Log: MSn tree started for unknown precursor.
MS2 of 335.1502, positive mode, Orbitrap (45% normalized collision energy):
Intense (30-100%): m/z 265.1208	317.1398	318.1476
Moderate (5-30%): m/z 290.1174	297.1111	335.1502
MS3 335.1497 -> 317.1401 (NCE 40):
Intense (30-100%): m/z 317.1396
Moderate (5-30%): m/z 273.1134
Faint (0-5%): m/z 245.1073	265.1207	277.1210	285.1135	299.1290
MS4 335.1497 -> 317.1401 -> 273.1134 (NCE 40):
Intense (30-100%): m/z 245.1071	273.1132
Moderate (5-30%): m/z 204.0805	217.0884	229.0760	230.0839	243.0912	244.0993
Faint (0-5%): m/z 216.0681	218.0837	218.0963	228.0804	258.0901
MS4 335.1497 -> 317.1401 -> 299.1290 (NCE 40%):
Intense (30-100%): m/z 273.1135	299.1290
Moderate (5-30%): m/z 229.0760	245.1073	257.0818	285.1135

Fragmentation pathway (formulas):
C19H19N4O2+ -(H2O)-> C19H17N4O+ -(C2H4O)-> C17H13N4+
C19H19N4O2+ -(H2O)-> C19H17N4O+ -(H2O)-> C19H15N4+
Precursor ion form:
[M+H]+
Which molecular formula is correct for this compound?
C19H18N4O2
What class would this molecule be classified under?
Benzenoids / Indanes
Tentative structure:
OCCn1cc(-c2ccc3c(c2)CCC3=NO)c(-c2ccncc2)n1
